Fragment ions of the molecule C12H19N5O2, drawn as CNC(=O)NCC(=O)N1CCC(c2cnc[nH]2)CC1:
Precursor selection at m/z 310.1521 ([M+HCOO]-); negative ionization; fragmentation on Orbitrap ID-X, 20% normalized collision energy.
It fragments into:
113.0355 = 30 "C4H5N2O2-"
150.1032 = 100 "C8H12N3-"
264.1456 = 42 "C12H18N5O2-"
